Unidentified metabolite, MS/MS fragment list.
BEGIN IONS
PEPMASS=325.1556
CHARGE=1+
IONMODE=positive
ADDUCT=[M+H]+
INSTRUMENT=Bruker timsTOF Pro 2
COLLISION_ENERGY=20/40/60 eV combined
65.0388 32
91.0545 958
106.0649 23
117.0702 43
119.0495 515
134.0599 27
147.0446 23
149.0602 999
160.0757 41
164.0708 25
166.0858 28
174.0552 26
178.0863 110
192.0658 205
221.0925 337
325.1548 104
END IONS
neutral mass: 324.1474
precursor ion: C19H21N2O3+
fragments: 221.0925 C11H13N2O3+; 192.0658 C10H10NO3+; 149.0602 C9H9O2+; 119.0495 C8H7O+; 91.0545 C7H7+
diagnostic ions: 91.0545 = benzyl/tropylium
formula: C19H20N2O3
rdbe: 11
groups: urea, benzene ring
smiles: O=C(NCCc1ccc2c(c1)OCO2)N1CCC1c1ccccc1
